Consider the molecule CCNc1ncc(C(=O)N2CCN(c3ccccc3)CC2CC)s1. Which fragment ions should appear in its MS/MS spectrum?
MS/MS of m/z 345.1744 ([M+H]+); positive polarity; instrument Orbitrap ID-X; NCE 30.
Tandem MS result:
112.0757[4%] (C6H10NO+)
114.0913[3%] (C6H12NO+)
155.0274[100%] (C6H7N2OS+)
191.1544[10%] (C12H19N2+)
345.1744[6%] (C18H25N4OS+)
